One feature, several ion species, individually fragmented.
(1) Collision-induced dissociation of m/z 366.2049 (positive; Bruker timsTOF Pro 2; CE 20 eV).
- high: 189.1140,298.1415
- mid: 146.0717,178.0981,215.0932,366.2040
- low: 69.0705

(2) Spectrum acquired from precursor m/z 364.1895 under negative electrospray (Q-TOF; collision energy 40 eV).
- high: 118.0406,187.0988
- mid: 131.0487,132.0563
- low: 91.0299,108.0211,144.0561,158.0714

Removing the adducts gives 365.1976 from 366.2049 as [M+H]+; 365.1968 from 364.1895 as [M-H]-.
Neutral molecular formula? C19H23N7O
Which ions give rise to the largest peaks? from the [M+H]+ precursor, 298.1415 C14H16N7O+, 215.0932 C11H11N4O+, 189.1140 C10H13N4+, 178.0981 C9H12N3O+, 146.0717 C8H8N3+
Resolved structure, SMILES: n1cc(C#N)ccc1N1CCN(C(=O)Nc2cnn(C(C)C3CC3)c2)CC1
Structure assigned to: 4-(5-cyanopyridin-2-yl)-N-[1-(1-cyclopropylethyl)-1H-pyrazol-4-yl]piperazine-1-carboxamide
